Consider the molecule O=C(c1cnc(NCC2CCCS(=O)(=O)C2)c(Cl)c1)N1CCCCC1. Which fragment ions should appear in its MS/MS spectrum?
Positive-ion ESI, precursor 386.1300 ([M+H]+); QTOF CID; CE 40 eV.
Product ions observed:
81.071:12[C6H9+] 83.086:4[C6H11+] 112.076:4[C6H10NO+] 147.048:35[C6H11O2S+] 278.107:15[C14H17ClN3O+] 301.042:100[C12H14ClN2O3S+] 303.045:8[C11H14ClN3O3S+] 386.131:34[C17H25ClN3O3S+]
CCS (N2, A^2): 194.7
